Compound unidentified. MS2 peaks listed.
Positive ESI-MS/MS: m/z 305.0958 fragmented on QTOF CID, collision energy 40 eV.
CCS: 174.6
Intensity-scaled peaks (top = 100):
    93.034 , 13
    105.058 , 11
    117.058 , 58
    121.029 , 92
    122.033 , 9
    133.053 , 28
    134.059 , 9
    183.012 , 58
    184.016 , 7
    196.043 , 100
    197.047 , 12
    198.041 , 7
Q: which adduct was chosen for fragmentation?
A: [M+H]+
Q: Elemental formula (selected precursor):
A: C15H17N2O3S+
Q: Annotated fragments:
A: 196.043 C9H10NO2S+; 183.012 C8H7O3S+; 117.058 C8H7N+
Q: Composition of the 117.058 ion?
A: C8H7N+
Q: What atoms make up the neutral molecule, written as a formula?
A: C15H16N2O3S
Q: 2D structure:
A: Cc1cccc(N(C)C(=O)c2ccc(S(C)(=O)=O)cc2)n1
